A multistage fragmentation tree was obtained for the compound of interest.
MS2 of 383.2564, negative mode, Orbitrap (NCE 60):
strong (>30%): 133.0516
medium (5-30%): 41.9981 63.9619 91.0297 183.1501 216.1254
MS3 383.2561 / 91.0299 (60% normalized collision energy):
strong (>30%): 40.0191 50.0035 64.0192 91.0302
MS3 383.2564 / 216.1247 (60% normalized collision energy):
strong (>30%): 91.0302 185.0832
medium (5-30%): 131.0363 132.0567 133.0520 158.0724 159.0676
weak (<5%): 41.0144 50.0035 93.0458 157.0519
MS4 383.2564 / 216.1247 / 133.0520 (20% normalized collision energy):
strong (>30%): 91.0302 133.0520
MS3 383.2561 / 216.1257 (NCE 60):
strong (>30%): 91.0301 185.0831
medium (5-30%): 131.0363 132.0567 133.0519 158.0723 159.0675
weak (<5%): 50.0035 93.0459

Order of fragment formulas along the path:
C21H31N6O-, minus C10H17NO gives C11H14N5-, minus C5H9N gives C6H5N4-
How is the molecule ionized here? [M-H]-
Suggest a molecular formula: C21H32N6O
Canonical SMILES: CC(C)CN1CCCC(C(=O)NCC(Nc2ncnn3cccc23)C2CC2)C1
